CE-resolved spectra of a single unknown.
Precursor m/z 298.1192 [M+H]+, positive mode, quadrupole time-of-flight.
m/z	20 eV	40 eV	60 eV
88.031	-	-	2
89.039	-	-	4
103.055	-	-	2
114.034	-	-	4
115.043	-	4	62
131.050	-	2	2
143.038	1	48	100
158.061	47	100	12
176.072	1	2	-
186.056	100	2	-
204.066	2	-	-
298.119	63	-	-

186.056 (C11H8NO2+) dominates at low energy and 143.038 (C9H5NO+) at high energy.
{"formula": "C16H15N3O3", "smiles": "N#CCC1(O)CN(C(=O)c2cc3ccccc3c(OC)n2)C1"}
